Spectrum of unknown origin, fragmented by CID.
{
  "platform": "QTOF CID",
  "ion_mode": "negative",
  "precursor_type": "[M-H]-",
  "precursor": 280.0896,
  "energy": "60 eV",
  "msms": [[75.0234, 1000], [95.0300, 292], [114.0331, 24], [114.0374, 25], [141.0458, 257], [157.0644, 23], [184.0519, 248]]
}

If [M-H]- is correct, the neutral compound is 280.0896 + 1.0073 = 281.0969 Da.
Elemental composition C16H12FN3O (+1.6 ppm, RDBE 12), picked from 25 formulas within 10 ppm.
MS2 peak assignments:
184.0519 C10H6N3O-, loss of C6H5F
141.0458 C9H5N2-, loss of C7H6FNO
95.0300 C6H4F-, loss of C10H7N3O
75.0234 C6H3-, loss of C10H8FN3O
Parts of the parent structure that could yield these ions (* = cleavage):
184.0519 *C(=O)Nc1ccc(-c2cc[nH]n2)cc1
141.0458 *c1ccc(-c2cc[nH]n2)cc1
95.0300 *c1cccc(F)c1
It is 3-fluoro-N-[4-(1H-pyrazol-3-yl)phenyl]benzamide, C16H12FN3O; SMILES string O=C(Nc1ccc(-c2cc[nH]n2)cc1)c1cccc(F)c1.
